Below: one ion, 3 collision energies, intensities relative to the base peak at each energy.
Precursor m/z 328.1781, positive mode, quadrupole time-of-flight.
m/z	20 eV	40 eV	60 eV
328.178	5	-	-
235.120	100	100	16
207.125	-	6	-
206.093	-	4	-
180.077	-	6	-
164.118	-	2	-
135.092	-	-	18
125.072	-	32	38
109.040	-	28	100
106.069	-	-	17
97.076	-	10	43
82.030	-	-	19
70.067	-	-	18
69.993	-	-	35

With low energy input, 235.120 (C11H15N4O2+) is the prominent product ion; with high energy input, 109.040 (C5H5N2O+) is.
1. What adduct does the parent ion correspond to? [M+H]+
2. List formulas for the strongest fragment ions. 235.120 C11H15N4O2+, 135.092 C8H11N2+, 125.072 C6H9N2O+, 109.040 C5H5N2O+, 97.076 C5H9N2+, 82.030 C4H4NO+, 70.067 C4H8N+
3. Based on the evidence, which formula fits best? C17H21N5O2
4. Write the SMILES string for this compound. N1(CCc2ccncc2)CCN(C(=O)c2nc(C3CC3)no2)CC1
